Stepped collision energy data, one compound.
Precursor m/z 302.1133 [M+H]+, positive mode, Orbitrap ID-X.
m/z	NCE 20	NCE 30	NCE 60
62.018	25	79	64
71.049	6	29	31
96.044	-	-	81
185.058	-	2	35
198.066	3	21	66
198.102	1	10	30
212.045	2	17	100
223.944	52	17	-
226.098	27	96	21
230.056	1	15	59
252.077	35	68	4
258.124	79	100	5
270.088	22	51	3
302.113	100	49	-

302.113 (C15H16N3O4+) dominates at low energy and 212.045 (C11H6N3O2+) at high energy.
Fragments	270.088 C14H12N3O3+, 258.124 C14H16N3O2+, 252.077 C14H10N3O2+, 230.056 C11H8N3O3+, 226.098 C13H12N3O+, 212.045 C11H6N3O2+, 198.102 C12H12N3+, 198.066 C11H8N3O+
Formula	C15H15N3O4
Smiles	c1ccn2c(=O)c3cc(C(=O)O)n(CCCOC)c3nc2c1
